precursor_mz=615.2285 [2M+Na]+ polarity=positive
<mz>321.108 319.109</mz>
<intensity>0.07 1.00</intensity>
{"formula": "C14H20N2O3S", "instrument": "Bruker timsTOF Pro 2", "collision_energy": "stepped 20/40/60 eV", "ccs": "248.3"}
